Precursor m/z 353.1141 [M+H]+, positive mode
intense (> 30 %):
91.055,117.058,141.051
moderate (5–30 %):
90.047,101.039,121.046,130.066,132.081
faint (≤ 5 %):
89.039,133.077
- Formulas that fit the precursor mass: C12H13F5N6O (-0.8 ppm), C13H21ClF4O4 (+1.1 ppm), C17H18F2N2O2S (+3.2 ppm), C18H17N4O2P (-5.9 ppm), C24H16O3 (-8.9 ppm); 104 CHNOPSFCl formulas within 10 ppm
- Neutral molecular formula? C17H18F2N2O2S
- Looking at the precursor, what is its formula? C17H19F2N2O2S+
- Any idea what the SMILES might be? O=S(=O)(Cc1ccc(C(F)F)cc1)NCC1(c2ccccn2)CC1
- MS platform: Bruker timsTOF Pro 2
- Energy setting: 60 eV
- Collision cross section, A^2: 175.1
